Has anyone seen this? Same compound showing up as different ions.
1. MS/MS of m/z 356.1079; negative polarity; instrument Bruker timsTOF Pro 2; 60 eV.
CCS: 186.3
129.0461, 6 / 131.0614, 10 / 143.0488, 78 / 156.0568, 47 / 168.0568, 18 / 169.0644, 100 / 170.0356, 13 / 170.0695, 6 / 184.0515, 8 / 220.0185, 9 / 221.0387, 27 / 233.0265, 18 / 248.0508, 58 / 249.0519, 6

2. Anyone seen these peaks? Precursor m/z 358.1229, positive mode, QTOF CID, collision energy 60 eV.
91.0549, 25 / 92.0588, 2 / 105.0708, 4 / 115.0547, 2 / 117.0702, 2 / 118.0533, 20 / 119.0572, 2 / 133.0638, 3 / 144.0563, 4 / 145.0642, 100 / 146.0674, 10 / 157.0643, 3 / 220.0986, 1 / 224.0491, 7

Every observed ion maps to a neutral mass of 357.1152 from 356.1079 as [M-H]-; 357.1156 from 358.1229 as [M+H]+.
formula	C18H19N3O3S
fragments	from the [M-H]- precursor, 248.0508 C11H10N3O2S-; 221.0387 C10H9N2O2S-; 168.0568 C10H6N3-; 156.0568 C9H6N3-; 131.0614 C8H7N2-
smiles	CS(=O)(=O)c1ccc2ncnc(NC(CO)Cc3ccccc3)c2c1
name	(2S)-2-[(6-methanesulfonylquinazolin-4-yl)amino]-3-phenylpropan-1-ol
